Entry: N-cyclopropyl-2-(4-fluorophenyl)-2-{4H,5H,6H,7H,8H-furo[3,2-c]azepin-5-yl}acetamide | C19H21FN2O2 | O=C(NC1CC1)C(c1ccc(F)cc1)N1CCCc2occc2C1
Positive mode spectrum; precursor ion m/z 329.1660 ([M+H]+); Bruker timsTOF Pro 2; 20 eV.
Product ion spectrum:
strong (>30%): 164.0878 [C10H11FN+] 329.1666 [C19H22FN2O2+]
medium (5-30%): 121.0458 [C8H6F+] 136.0765 137.0844 138.0919 147.0614 [C10H8F+] 149.0407 [C9H6FO+] 192.0829 [C11H11FNO+] 221.1097 [C12H14FN2O+] 244.1144 [C15H15FNO+]
weak (<5%): 109.0458 [C7H6F+] 121.0657 124.0567 [C7H7FN+] 235.1250 [C13H16FN2O+] 272.1090 [C16H15FNO2+]
CCS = 176.6
